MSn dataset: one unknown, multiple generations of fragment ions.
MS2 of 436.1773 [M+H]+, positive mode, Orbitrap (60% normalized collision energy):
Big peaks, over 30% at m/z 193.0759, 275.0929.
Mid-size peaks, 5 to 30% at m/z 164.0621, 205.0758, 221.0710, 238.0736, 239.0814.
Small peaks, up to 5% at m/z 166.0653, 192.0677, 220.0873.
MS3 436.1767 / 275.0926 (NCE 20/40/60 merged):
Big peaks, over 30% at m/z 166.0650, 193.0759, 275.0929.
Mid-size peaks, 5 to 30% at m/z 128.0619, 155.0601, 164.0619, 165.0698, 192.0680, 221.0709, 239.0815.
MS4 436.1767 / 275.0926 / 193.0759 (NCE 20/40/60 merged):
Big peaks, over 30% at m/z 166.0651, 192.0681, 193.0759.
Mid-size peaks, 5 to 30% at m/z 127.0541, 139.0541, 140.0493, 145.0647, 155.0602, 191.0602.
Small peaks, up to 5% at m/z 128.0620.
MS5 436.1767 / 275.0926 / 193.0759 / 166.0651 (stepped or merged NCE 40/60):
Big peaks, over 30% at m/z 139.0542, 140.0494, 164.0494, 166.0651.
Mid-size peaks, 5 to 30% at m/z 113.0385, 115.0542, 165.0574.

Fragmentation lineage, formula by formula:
C26H22N5O2+, minus C10H11NO gives C16H11N4O+
Question: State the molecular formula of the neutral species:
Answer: C26H21N5O2
Question: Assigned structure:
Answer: O=C(Cn1ncn2nc(-c3cccc4ccccc34)cc2c1=O)N1CCCc2ccccc21
